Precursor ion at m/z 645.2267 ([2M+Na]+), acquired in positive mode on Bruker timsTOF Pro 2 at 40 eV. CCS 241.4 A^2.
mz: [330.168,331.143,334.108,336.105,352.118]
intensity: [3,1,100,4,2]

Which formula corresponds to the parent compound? C15H21NO4S
Main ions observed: 334.108 C15H21NNaO4S+
